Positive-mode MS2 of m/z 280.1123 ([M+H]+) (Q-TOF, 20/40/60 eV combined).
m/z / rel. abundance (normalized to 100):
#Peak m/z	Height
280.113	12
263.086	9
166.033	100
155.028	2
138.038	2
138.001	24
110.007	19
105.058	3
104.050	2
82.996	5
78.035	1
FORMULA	C13H17N3O2S
SMILES	CCSc1ccc(C(=O)NC2CCC(=O)NC2)cn1
NAME	6-(ethylsulfanyl)-N-(6-oxopiperidin-3-yl)pyridine-3-carboxamide
